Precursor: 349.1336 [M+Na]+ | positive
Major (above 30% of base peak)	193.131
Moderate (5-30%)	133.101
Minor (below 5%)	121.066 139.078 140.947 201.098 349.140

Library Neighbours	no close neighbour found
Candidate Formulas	C16H20F2N2O3 (+0.6 ppm), C11H26N4O3S2 (-0.8 ppm), C21H23ClO (+2.0 ppm), C11H24ClFN6S (-3.7 ppm), C10H23ClN6O4 (-7.8 ppm); 43 CHNOPSFCl formulas within 10 ppm
Formula	C16H20F2N2O3
Groups	amide, phenol, benzene ring, aryl fluoride
Smiles	O=C(NCCC(=O)N1CCCCCC1)c1c(O)cc(F)cc1F
Instrument	Bruker timsTOF Pro 2
Collision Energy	40 eV
Ccs	184.2
